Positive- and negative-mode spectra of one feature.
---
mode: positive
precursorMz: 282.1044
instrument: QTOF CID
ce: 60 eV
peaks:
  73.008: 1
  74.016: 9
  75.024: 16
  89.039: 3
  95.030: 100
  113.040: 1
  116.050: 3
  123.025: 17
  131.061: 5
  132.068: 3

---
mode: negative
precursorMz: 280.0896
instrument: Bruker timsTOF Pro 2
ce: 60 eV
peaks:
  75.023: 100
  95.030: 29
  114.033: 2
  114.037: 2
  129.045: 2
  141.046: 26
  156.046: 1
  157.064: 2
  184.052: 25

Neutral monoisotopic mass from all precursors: 281.0971 from 282.1044 as [M+H]+; 281.0969 from 280.0896 as [M-H]-.
Formula	C16H12FN3O
Fragments	from the [M+H]+ precursor, 123.025 C7H4FO+, 95.030 C6H4F+
Name	3-fluoro-N-[4-(1H-pyrazol-3-yl)phenyl]benzamide
Smiles	O=C(Nc1ccc(-c2cc[nH]n2)cc1)c1cccc(F)c1
